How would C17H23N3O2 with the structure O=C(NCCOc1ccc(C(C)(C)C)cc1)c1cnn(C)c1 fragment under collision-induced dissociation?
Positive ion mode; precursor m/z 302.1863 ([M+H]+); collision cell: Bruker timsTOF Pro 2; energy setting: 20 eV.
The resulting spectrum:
109.0401=100 = C5H5N2O+
152.0825=63 = C7H10N3O+
246.1244=6 = C13H16N3O2+
302.1868=15 = C17H24N3O2+
Collision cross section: 183.4
